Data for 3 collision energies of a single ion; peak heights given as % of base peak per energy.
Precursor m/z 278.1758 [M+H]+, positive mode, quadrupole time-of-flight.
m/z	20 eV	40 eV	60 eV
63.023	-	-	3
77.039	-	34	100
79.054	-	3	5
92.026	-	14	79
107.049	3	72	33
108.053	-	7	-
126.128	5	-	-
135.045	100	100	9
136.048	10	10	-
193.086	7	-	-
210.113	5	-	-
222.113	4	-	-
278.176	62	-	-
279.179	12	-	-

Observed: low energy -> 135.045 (C8H7O2+) base peak; high energy -> 77.039 (C6H5+) base peak.
{"formula": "C16H23NO3", "smiles": "COc1cccc(C(=O)N2CCCOC(C(C)C)C2)c1"}
